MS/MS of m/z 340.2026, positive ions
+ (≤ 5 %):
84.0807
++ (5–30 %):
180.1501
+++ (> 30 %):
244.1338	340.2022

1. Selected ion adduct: [M+H]+
2. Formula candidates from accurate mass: C17H26FN3O3 (-1.5 ppm), C20H25N3O2 (+1.9 ppm), C13H22FN9O (+6.5 ppm), C25H25N (-10.0 ppm); 29 CHNOPSFCl formulas within 10 ppm
3. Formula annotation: C20H25N3O2
4. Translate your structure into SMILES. Cc1cc(C)n(CC2CCCN2C(=O)Cc2ccc3c(c2)CCO3)n1
5. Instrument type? Bruker timsTOF Pro 2
6. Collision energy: 20 eV
7. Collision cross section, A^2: 185.3
